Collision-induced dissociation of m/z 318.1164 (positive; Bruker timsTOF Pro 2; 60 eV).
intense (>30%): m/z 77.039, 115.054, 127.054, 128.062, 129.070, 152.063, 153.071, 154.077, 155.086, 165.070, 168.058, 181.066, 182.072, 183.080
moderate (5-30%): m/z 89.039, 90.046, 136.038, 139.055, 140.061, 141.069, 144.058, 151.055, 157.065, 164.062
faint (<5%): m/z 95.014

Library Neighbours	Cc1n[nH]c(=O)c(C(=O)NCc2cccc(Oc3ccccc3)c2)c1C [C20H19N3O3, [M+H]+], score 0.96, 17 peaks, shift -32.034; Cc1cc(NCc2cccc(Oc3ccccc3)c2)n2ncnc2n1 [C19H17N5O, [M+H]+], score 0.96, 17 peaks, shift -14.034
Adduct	[M+H]+
Formula	C17H19NO3S
Precursor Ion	C17H20NO3S+
Diagnostic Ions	77.039 = phenyl
Smiles	O=S1(=O)CCC(NCc2cccc(Oc3ccccc3)c2)C1
